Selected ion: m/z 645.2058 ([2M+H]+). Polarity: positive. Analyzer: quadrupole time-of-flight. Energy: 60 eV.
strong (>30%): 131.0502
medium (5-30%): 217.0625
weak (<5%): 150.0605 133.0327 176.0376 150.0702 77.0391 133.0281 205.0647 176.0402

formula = C15H18N2O4S
fragments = 176.0376 C6H10NO3S+; 133.0327 C5H9O2S+; 131.0502 C9H7O+
diagnostic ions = 77.0391 = phenyl
name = 1-[(1-benzofuran-2-yl)methyl]-3-[(1,1-dioxo-1lambda6-thiolan-3-yl)methyl]urea
smiles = O=C(NCc1cc2ccccc2o1)NCC1CCS(=O)(=O)C1
